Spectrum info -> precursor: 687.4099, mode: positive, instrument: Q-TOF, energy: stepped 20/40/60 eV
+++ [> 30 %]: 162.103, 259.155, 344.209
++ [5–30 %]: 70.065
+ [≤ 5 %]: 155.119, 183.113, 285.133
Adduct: [2M+H]+
Formula: C18H25N5O2
Precursor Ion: C36H51N10O4+
Diagnostic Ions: 70.065 = pyrrolinium (proline/pyrrolidine immonium)
Smiles: N(C(=O)C1CCCN1C(=O)NC(C)C)c1ccc2c(c1)nc(C)n2C
